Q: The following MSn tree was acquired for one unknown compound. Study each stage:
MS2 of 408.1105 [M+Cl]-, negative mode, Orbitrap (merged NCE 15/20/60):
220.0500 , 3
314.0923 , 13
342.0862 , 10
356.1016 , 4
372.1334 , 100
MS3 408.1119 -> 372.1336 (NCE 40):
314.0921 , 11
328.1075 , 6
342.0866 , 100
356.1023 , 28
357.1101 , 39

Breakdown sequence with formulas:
C22H19ClN3O3- -(ClH)-> C22H18N3O3-
1. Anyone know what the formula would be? C22H19N3O3
2. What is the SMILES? COc1cc2ncnc(Nc3ccc(Oc4ccccc4)cc3)c2cc1OC
